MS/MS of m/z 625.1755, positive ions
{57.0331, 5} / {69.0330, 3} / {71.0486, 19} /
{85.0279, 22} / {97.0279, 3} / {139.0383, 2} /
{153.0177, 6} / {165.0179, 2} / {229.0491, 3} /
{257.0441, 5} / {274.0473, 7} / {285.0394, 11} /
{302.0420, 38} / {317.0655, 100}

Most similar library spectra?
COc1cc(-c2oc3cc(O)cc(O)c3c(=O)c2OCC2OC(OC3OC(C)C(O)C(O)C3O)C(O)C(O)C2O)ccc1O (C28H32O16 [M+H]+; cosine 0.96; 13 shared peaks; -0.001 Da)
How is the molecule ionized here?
[M+H]+
Deduce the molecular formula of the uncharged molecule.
C28H32O16
Hallmark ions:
153.0177 = flavonoid A-ring RDA ion (1,3A+)
What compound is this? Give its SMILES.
COc1cc(-c2oc3cc(O)cc(O)c3c(=O)c2OC2OC(COC3OC(C)C(O)C(O)C3O)C(O)C(O)C2O)ccc1O
Found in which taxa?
Calendula officinalis, Ginkgo biloba, among others
Instrument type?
Orbitrap ID-X
Which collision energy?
60% (normalized)
